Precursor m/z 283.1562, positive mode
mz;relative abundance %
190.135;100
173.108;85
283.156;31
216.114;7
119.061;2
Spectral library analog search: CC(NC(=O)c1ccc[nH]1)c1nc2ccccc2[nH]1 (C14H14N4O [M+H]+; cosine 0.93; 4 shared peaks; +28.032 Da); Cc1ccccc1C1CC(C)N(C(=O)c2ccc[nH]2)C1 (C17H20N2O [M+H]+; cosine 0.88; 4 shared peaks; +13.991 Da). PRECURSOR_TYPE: [M+H]+. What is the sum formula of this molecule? C16H18N4O. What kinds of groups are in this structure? amide, benzene ring, imidazole. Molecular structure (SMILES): CC(C)C(NC(=O)c1ccc[nH]1)c1nc2ccccc2[nH]1. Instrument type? Bruker timsTOF Pro 2. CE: 20 eV. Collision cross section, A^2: 168.5.
